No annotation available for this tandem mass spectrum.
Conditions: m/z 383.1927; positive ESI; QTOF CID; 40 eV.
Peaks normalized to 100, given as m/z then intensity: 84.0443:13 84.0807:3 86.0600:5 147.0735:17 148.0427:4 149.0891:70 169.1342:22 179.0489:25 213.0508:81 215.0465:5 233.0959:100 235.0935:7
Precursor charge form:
[M+H]+
What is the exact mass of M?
382.1850
Any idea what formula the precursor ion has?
C15H29F2N4O3S+
Ion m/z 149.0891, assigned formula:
C6H11F2N2+
Proposed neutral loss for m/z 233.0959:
C6H12F2N2
What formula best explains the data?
C15H28F2N4O3S
Propose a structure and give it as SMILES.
O=S(=O)(N1CCC(N2CCOCC2)CC1)N1CCN(CC(F)F)CC1
Putative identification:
4-(1-{[4-(2,2-difluoroethyl)piperazin-1-yl]sulfonyl}piperidin-4-yl)morpholine
